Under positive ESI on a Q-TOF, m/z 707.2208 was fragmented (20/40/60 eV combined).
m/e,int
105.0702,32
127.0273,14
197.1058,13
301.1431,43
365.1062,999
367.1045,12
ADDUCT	[2M+Na]+
NEUTRAL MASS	342.1150
FORMULA	C17H18N4O2S
SMILES	c1cccc(-c2nnc(S(=O)(=O)Cc3cccc(C)c3)n2CC)n1
